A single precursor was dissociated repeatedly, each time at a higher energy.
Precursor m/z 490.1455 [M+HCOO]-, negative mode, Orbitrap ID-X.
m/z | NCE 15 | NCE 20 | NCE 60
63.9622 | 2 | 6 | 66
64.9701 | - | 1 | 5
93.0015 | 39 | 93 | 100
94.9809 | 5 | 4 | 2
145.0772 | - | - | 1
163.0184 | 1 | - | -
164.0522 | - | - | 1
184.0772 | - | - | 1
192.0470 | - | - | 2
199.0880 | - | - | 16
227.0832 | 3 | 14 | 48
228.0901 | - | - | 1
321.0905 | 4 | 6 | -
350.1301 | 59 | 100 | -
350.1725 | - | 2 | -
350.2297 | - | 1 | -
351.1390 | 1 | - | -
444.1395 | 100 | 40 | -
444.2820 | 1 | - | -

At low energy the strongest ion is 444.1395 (C22H23FN3O4S-), but at high energy 93.0015 (C2H5O2S-) outgrows it.
Question: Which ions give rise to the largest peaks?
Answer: 444.1395 C22H23FN3O4S-; 227.0832 C13H11N2O2-; 199.0880 C12H11N2O-; 93.0015 C2H5O2S-; 63.9622 O2S-
Question: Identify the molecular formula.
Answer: C22H24FN3O4S
Question: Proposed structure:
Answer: CCS(=O)(=O)N1CCCc2cc(NC(=O)C3CC(=O)N(c4ccc(F)cc4)C3)ccc21
